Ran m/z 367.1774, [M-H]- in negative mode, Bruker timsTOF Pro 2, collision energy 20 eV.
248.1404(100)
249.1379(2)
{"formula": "C20H24N4O3", "fragments": "248.1404 C13H18N3O2-", "groups": "amide; imide; alcohol; aniline nitrogen; urea; benzene ring; piperidine", "name": "3-(2-{[2-(4-hydroxypiperidin-1-yl)phenyl]amino}acetyl)-1-phenylurea", "smiles": "O=C(CNc1ccccc1N1CCC(O)CC1)NC(=O)Nc1ccccc1"}
